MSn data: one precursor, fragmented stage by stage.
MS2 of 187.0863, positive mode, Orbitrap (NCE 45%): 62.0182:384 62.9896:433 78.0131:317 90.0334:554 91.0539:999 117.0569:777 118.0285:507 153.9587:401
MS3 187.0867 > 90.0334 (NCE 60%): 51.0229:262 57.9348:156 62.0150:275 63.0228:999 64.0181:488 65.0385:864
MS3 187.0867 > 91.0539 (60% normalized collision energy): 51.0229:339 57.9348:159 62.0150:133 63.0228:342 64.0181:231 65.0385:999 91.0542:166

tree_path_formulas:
C11H11N2O+ -(C5H7NO)-> C6H4N+
Identify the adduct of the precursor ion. [M+H-H2O]+. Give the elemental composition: C11H12N2O2. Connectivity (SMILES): CC1=NN(c2ccc(C(=O)O)cc2)CC1.
